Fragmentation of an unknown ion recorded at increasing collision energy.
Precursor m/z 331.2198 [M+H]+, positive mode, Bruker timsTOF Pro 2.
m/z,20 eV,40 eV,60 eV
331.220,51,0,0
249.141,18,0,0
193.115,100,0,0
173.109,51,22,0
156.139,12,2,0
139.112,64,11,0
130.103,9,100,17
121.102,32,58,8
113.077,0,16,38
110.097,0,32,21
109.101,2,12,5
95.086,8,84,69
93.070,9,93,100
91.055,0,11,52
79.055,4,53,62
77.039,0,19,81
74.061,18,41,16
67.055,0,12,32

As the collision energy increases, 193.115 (C8H15F2N2O+) gives way to 93.070 (C7H9+) as the dominant ion.
- Elemental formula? C17H28F2N2O2
- What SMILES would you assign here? O=C(NCC1CCC(F)(F)CC1)NC1CCOC2(CCCC2)C1
